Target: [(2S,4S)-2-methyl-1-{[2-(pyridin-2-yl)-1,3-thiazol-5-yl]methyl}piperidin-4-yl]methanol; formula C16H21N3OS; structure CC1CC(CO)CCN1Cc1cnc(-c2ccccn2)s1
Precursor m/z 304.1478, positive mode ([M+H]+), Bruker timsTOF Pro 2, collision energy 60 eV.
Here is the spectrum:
mz            norm. int.
---------------------------
175.034       1.000
105.046       0.696
131.062       0.383
70.996        0.217
78.035        0.104
163.034       0.027
